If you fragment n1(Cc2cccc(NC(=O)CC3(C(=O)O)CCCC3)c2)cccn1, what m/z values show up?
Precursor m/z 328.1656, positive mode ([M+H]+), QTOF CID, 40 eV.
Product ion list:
<peaks>
242.118 <100>
106.066 <48>
81.070 <43>
132.045 <18>
134.061 <16>
260.128 <13>
108.081 <11>
79.054 <10>
</peaks>
